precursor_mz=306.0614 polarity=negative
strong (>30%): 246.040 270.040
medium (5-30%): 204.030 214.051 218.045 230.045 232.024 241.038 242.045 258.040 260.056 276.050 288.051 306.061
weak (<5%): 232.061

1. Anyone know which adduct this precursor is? [M-H]-
2. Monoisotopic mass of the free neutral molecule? 307.0692
3. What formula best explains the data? C14H13NO7
4. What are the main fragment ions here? 288.051 C14H10NO6-; 270.040 C14H8NO5-; 246.040 C12H8NO5-
5. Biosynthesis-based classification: Alkaloids / Tyrosine alkaloids
6. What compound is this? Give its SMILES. O=C1NC2C(=CC(O)C(O)C2O)c2cc3c(c(O)c21)OCO3
7. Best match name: Narciclasine
8. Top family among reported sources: Amaryllidaceae
9. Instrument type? Orbitrap ID-X
10. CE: 30% (normalized)
